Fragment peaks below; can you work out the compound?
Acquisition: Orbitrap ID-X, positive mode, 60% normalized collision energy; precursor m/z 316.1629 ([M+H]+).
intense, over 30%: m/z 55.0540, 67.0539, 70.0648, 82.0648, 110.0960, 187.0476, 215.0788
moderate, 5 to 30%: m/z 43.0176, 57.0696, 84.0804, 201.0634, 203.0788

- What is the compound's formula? C15H20F3N3O
- Output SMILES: FC(F)(F)c1ccnc(NC2CCN(C3CCOCC3)C2)c1
